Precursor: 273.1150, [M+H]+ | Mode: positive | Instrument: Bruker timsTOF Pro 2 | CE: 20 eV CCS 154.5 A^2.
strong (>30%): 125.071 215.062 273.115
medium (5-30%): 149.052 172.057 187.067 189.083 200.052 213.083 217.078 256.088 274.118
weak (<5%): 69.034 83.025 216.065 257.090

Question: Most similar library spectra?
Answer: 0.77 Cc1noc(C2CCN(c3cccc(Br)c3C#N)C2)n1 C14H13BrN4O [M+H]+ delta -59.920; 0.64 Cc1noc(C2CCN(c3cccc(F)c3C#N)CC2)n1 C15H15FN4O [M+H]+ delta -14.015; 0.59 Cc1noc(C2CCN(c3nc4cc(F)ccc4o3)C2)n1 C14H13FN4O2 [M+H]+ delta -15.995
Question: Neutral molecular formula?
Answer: C14H13FN4O
Question: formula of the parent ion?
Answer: C14H14FN4O+
Question: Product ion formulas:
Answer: 256.088 C14H11FN3O+; 217.078 C12H10FN2O+; 215.062 C12H8FN2O+; 189.083 C11H10FN2+; 187.067 C11H8FN2+; 172.057 C11H7FN+; 149.052 C8H6FN2+; 125.071 C6H9N2O+
Question: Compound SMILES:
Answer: Cc1noc(C2CCN(c3cccc(F)c3C#N)C2)n1
